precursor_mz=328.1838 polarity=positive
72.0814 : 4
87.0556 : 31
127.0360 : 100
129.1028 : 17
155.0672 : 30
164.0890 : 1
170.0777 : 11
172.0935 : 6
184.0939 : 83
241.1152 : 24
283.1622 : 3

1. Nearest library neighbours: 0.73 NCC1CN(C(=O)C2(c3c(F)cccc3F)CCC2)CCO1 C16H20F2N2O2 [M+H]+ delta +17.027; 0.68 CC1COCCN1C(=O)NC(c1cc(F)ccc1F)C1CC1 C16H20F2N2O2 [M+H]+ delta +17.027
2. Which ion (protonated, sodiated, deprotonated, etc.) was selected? [M+H]+
3. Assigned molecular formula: C16H23F2N3O2
4. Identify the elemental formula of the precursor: C16H24F2N3O2+
5. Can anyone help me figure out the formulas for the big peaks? 184.0939 C10H12F2N+; 127.0360 C7H5F2+; 87.0556 C3H7N2O+
6. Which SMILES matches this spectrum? CC(Cc1c(F)cccc1F)NC(=O)CN(CC(N)=O)C(C)C
7. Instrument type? Bruker timsTOF Pro 2
8. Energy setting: 40 eV
9. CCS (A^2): 175.3
